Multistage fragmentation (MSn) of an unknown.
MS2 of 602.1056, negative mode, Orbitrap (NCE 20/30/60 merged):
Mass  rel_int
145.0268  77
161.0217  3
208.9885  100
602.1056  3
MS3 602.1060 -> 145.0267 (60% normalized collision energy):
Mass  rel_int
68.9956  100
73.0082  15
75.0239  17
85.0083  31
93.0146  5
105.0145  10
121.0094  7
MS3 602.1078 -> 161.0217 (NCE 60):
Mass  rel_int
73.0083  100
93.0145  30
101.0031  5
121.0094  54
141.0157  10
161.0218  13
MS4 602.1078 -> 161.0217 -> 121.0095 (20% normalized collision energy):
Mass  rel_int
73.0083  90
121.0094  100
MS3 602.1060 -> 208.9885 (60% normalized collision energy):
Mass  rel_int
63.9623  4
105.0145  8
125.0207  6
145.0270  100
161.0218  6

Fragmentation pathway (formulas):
C27H22F6NO6S- -(C20H18F3NO6S)-> C7H4F3-
C27H22F6NO6S- -(C20H18F3NO5S)-> C7H4F3O- -(F2H2)-> C7H2FO-
C27H22F6NO6S- -(C20H18F3NO4)-> C7H4F3O2S-
Precursor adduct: [M-H]-. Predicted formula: C27H23F6NO6S. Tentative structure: CC(C)(CC1CN(S(=O)(=O)c2cccc(C(F)(F)F)c2)c2cc(-c3cc(F)cc(OC(F)F)c3)ccc2O1)C(=O)O. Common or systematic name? Cintirorgon.
